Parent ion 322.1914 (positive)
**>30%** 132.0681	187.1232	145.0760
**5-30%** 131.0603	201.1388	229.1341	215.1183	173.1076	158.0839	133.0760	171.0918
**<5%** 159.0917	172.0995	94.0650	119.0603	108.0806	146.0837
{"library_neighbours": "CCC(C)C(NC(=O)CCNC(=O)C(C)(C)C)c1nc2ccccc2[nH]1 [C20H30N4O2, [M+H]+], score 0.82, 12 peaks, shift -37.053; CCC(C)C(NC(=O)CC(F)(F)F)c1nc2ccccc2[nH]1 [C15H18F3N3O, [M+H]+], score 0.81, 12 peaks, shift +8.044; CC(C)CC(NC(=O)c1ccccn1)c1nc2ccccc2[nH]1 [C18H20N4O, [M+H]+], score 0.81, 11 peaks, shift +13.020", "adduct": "[M+H-H2O]+", "candidate_formulas": "C20H25N3O2 (0.0 ppm), C13H25N9S (-2.0 ppm), C13H22FN9O (+4.6 ppm), C18H30NO3P (-4.8 ppm); 14 CHNOPSFCl formulas within 5 ppm", "formula": "C20H25N3O2", "fragments": "201.1388 C13H17N2+; 187.1232 C12H15N2+; 145.0760 C9H9N2+; 132.0681 C8H8N2+; 131.0603 C8H7N2+", "instrument": "Orbitrap ID-X", "collision_energy": "NCE 60"}
